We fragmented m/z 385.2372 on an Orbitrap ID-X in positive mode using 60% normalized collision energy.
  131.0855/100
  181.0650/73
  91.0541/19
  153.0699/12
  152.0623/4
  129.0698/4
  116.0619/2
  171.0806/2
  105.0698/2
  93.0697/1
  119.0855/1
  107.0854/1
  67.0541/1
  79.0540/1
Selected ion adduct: [M+H]+
Which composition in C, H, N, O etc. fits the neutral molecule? C24H32O4
Peak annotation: 181.0650 C13H9O+; 153.0699 C12H9+; 152.0623 C12H8+; 131.0855 C10H11+; 91.0541 C7H7+
